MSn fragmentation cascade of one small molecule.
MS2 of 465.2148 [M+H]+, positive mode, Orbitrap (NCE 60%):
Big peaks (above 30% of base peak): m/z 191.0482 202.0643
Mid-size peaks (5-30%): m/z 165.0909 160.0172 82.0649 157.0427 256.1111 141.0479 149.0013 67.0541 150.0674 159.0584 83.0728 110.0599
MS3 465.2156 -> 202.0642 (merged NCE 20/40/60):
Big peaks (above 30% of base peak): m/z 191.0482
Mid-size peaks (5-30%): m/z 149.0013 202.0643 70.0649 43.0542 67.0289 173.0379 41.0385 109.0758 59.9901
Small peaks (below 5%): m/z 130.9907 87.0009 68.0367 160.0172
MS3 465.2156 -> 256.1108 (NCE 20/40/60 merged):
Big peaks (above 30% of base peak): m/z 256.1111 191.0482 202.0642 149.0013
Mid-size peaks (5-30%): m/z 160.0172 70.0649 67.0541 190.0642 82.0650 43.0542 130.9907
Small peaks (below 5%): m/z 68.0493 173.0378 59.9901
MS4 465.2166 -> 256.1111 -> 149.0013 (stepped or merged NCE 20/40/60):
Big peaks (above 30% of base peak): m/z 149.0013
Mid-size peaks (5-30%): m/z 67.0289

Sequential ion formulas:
C22H33N4O5S+ -(C15H21NO3)-> C7H12N3O2S+
C22H33N4O5S+ -(C11H15NO3)-> C11H18N3O2S+
{"formula": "C22H32N4O5S", "smiles": "COc1ccc(CCNC(=O)C2CCN(S(=O)(=O)c3cn(C(C)C)cn3)CC2)cc1OC", "name": "N-[2-(3,4-DIMETHOXYPHENYL)ETHYL]-1-{[1-(PROPAN-2-YL)-1H-IMIDAZOL-4-YL]SULFONYL}PIPERIDINE-4-CARBOXAMIDE"}
